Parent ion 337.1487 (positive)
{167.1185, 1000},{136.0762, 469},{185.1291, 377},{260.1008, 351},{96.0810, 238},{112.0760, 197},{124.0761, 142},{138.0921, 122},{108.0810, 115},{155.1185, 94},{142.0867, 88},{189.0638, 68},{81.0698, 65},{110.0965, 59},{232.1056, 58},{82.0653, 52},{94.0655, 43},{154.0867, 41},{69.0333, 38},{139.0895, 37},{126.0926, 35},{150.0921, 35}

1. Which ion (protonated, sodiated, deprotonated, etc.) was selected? [M+H]+
2. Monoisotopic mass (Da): 336.1409
3. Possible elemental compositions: C13H19F3N4O3 (+1.5 ppm), C17H22FN2O2P (+3.4 ppm), C16H16N8O (-9.8 ppm); 54 CHNOPSFCl formulas within 10 ppm
4. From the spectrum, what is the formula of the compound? C13H19F3N4O3
5. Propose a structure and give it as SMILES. CNC(=O)CC1(O)CCCN(Cc2nc(CC(F)(F)F)no2)C1
6. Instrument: Bruker timsTOF Pro 2
7. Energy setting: 40 eV
8. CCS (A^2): 170.1
